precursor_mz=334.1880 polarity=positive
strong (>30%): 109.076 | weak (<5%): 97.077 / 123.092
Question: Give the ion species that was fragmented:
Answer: [M+H]+
Question: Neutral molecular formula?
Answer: C16H23N5O3
Question: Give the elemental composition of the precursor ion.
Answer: C16H24N5O3+
Question: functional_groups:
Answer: amide; morpholine; pyrazole
Question: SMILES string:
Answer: Cc1noc(C2CN(C(=O)CCc3cnn(C)c3C)CC(C)O2)n1
Question: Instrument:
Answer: Bruker timsTOF Pro 2
Question: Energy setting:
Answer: 60 eV
Question: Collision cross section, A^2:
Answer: 172.9
